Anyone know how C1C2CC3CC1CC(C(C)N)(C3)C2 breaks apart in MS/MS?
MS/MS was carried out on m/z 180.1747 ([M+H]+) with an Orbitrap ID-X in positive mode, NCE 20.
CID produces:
major (above 30% of base peak) | 163.1478 [C12H19+], 180.1745 [C12H22N+]
moderate (5-30%) | 81.0696 [C6H9+]
